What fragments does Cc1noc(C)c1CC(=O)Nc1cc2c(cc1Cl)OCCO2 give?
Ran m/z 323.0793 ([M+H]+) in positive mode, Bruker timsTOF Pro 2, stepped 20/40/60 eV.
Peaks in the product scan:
mz[70.065]=6 = C4H8N+
mz[102.034]=4 = C7H4N+
mz[110.060]=17 = C6H8NO+
mz[112.076]=15 = C6H10NO+
mz[129.008]=7
mz[130.991]=5
mz[139.991]=3 = C6H3ClNO+
mz[149.047]=5
mz[158.001]=7 = C6H5ClNO2+
mz[184.017]=45 = C8H7ClNO2+
mz[323.080]=100 = C15H16ClN2O4+
Collision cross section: 176.2
